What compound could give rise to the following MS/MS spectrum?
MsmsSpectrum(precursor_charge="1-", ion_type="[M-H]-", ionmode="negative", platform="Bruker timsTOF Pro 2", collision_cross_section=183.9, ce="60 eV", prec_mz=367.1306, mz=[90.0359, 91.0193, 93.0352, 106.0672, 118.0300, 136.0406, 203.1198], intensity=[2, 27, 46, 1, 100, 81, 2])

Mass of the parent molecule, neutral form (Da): 368.1372
Calculated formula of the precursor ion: C20H19N2O5-
Major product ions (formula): 136.0406 C7H6NO2-, 118.0300 C7H4NO-, 93.0352 C6H5O-
Fragment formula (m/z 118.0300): C7H4NO-
Neutral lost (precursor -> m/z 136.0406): C13H13NO3
What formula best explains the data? C20H20N2O5
Degree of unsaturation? 12
Functional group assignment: carboxylic acid; amide; benzene ring; pyrrolidine
Write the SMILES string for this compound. NC(=O)c1ccccc1OCc1cccc(C(=O)N2CCCC2C(=O)O)c1
